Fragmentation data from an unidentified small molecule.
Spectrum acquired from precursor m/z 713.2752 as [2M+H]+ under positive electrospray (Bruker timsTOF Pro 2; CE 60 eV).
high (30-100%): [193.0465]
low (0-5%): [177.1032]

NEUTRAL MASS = 356.1336
FORMULA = C20H18F2N2O2
RDBE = 12
NAME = 3-({[5-(2,6-difluorophenyl)furan-2-yl]methyl}amino)-N,2-dimethylbenzamide
SMILES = CNC(=O)c1cccc(NCc2ccc(-c3c(F)cccc3F)o2)c1C
